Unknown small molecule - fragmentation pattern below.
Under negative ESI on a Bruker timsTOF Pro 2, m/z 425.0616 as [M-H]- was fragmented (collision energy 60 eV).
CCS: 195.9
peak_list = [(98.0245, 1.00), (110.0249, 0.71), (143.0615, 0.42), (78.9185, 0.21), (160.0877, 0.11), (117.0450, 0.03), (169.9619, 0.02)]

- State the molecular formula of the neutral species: C20H19BrN4O2
- Suggested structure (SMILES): CC(NC(=O)C1CC(=O)N(c2ccccc2Br)C1)c1nc2ccccc2[nH]1
